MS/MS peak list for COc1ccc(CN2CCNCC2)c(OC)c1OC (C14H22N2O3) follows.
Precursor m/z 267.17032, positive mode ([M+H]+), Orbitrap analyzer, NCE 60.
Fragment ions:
**TALL (>30%)** 91.05413 [C7H7+] 136.05189 [C8H8O2+] 151.03899 [C8H7O3+] 166.06254 [C9H10O3+]
**MEDIUM (5-30%)** 65.03848 [C5H5+] 95.04905 106.04129 [C7H6O+] 108.05691 [C7H8O+] 121.02840 [C7H5O2+] 135.04406 [C8H7O2+] 165.05470 [C9H9O3+]
**SHORT (<5%)** 78.04628
